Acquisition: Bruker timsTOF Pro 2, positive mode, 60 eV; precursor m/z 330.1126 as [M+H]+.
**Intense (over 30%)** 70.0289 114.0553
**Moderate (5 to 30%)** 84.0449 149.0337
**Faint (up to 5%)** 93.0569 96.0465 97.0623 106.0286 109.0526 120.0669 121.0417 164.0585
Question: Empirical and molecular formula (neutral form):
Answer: C13H19N3O5S
Question: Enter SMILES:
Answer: CN(C)S(=O)(=O)Nc1cccc(OC(=O)N2CCOCC2)c1
Question: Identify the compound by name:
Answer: 3-[(dimethylsulfamoyl)amino]phenyl morpholine-4-carboxylate
